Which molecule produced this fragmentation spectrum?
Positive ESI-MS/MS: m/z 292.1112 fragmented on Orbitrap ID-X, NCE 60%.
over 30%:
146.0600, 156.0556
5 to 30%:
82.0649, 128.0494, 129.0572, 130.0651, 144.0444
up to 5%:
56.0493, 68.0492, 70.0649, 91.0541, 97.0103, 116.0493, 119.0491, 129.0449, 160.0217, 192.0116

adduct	[M+H]+
fragments	130.0651 C9H8N+, 129.0572 C9H7N+, 128.0494 C9H6N+, 82.0649 C5H8N+, 68.0492 C4H6N+
formula	C14H17N3O2S
groups	primary amine; sulfonamide; benzene ring; pyridine; piperidine
smiles	c1(S(=O)(=O)N2CCC(N)CC2)cccc2cnccc12
